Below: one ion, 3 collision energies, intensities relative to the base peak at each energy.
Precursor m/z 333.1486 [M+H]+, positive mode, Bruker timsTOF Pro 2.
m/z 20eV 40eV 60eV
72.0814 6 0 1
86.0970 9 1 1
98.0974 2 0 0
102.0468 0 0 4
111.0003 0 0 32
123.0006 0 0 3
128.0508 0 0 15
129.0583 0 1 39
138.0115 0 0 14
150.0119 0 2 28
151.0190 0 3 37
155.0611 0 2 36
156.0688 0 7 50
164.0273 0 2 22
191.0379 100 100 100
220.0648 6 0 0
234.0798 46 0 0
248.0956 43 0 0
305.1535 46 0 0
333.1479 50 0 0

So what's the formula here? C17H21ClN4O
Connectivity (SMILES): O=C1CN(Cc2ccn(-c3ccc(Cl)cc3)n2)CCCN1CC
What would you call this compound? 4-{[1-(4-chlorophenyl)-1H-pyrazol-3-yl]methyl}-1-ethyl-1,4-diazepan-2-one
